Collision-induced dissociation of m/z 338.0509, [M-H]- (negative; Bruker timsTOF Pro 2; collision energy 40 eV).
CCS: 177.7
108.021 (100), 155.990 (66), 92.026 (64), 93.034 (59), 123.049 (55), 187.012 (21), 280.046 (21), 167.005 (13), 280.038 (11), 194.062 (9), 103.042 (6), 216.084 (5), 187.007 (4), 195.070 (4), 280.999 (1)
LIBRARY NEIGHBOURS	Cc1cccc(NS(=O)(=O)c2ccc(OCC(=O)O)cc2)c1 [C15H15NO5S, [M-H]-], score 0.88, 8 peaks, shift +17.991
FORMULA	C15H14FNO5S
FRAGMENTS	280.046 C13H11FNO3S-; 187.012 C7H6FNO2S-; 187.007 C7H7O4S-; 167.005 C7H5NO2S-; 103.042 C7H5N-; 93.034 C6H5O-; 92.026 C6H4O-
GROUPS	carboxylic acid; aniline nitrogen; sulfonamide; benzene ring; aryl fluoride
SMILES	Cc1ccc(F)c(NS(=O)(=O)c2ccc(OCC(=O)O)cc2)c1
NAME	2-{4-[(2-fluoro-5-methylphenyl)sulfamoyl]phenoxy}acetic acid
